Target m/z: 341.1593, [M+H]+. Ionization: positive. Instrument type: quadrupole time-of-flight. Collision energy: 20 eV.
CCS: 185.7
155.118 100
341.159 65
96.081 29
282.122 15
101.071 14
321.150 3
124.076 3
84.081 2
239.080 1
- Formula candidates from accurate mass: C12H25ClN4O5 (+2.0 ppm), C15H24ClF3N2O (-2.7 ppm), C16H19F3N4O (+2.7 ppm), C9H16F4N10 (+7.3 ppm); 49 CHNOPSFCl formulas within 10 ppm
- Predicted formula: C16H19F3N4O
- 2D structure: CNC(=O)CN1CCC(Nc2cc(C#N)ccc2C(F)(F)F)CC1
